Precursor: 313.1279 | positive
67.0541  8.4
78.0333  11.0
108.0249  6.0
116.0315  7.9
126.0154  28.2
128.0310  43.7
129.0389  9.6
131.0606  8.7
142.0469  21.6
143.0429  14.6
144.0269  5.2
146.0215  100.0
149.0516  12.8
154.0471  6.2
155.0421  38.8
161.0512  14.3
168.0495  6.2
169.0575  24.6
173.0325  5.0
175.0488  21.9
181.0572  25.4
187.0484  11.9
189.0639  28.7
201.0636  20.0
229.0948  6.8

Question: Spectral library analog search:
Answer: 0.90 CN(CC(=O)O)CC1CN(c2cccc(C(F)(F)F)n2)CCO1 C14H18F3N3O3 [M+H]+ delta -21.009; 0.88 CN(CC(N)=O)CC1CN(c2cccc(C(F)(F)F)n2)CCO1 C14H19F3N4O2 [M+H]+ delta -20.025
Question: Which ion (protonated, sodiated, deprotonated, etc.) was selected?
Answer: [M+H]+
Question: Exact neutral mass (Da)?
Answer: 312.1198
Question: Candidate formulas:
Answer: C14H15F3N4O (+2.7 ppm), C13H20ClF3N2O (-3.2 ppm), C14H23F3S2 (+4.2 ppm), C14H18F2N4S (-4.5 ppm), C10H22Cl2N6O (-8.3 ppm); 42 CHNOPSFCl formulas within 10 ppm
Question: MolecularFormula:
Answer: C14H15F3N4O
Question: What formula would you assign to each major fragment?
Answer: 155.0421 C7H5F2N2+, 146.0215 C6H3F3N+, 128.0310 C6H4F2N+
Question: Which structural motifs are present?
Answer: pyridine; piperidine; trifluoromethyl
Question: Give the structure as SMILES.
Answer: Cc1noc(C2CCCN(c3cccc(C(F)(F)F)n3)C2)n1
Question: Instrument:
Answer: Bruker timsTOF Pro 2
Question: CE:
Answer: 60 eV
Question: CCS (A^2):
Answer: 159.4
